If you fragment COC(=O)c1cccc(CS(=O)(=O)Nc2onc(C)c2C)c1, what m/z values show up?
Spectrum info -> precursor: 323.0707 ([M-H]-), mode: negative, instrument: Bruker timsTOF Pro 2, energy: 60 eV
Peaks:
intense (over 30%)	78.9737 [HNO2S-] / 109.0406 [C5H5N2O-] / 110.0487 [C5H6N2O-]
moderate (5 to 30%)	63.9626 [O2S-] / 111.0471 / 132.9838 / 134.0378 [C8H6O2-]
faint (up to 5%)	68.0146 / 77.9648 [NO2S-] / 79.0290 [C4H3N2-] / 84.0472 [C4H6NO-] / 90.0486 [C7H6-]
